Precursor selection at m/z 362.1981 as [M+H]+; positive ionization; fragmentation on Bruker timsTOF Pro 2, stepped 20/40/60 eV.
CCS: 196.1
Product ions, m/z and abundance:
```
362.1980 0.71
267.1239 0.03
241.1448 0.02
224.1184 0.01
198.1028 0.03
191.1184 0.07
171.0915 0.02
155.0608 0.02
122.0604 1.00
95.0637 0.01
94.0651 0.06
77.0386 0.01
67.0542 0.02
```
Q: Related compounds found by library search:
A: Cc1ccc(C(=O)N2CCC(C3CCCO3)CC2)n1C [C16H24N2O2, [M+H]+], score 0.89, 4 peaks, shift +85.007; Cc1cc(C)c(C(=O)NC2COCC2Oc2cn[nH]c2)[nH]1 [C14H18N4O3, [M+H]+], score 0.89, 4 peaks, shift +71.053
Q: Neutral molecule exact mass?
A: 361.1903
Q: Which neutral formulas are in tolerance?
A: C21H23N5O (+1.6 ppm), C20H28ClN3O (-3.5 ppm), C10H29ClFN9S (-8.6 ppm); 43 CHNOPSFCl formulas within 10 ppm
Q: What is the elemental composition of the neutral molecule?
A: C21H23N5O
Q: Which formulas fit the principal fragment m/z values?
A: 191.1184 C11H15N2O+, 122.0604 C7H8NO+, 94.0651 C6H8N+
Q: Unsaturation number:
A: 13
Q: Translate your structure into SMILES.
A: Cc1ccc(C(=O)N2CCN(c3ccnc(-c4ccccc4)n3)CC2)n1C
